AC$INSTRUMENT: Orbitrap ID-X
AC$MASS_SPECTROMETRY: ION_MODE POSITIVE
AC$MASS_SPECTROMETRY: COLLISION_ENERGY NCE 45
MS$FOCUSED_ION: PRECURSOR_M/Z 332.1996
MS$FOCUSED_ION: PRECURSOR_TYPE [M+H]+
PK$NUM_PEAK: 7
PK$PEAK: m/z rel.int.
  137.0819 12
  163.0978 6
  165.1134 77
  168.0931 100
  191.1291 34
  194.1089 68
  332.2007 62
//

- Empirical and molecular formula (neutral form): C16H22FN7
- Substructures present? aniline nitrogen, piperazine, pyrimidine, aryl fluoride
- Which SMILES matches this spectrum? CCNc1nccc(N2CCN(c3ncnc(CC)c3F)CC2)n1
